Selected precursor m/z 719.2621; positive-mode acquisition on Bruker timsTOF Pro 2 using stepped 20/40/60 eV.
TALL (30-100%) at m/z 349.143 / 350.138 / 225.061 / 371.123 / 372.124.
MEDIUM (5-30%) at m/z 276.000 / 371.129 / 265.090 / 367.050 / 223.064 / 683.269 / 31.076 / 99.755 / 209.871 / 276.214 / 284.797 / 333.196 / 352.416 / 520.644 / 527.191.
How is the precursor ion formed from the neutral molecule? [2M+Na]+
What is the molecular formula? C17H21ClN4O2
Deduce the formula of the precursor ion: C34H42Cl2N8NaO4+
Which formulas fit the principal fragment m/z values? 223.064 C11H12ClN2O+
Best-matching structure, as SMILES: CCCCc1nc(CNc2cc(N3CCCC3=O)ccc2Cl)no1
Common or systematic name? 1-(3-{[(5-butyl-1,2,4-oxadiazol-3-yl)methyl]amino}-4-chlorophenyl)pyrrolidin-2-one
